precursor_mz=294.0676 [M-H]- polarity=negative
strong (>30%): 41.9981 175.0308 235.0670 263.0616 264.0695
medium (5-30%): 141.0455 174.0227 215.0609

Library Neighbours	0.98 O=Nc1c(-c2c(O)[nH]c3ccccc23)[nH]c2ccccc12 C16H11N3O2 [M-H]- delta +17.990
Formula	C16H10FN3O2
Fragments	264.0695 C16H9FN2O-, 263.0616 C16H8FN2O-, 235.0670 C15H8FN2-
Rdbe	13
Smiles	O=Nc1c(-c2c(O)[nH]c3ccc(F)cc23)[nH]c2ccccc12
Name	5'-fluoroindirubinoxime
Instrument	Orbitrap ID-X
Collision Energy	NCE 60
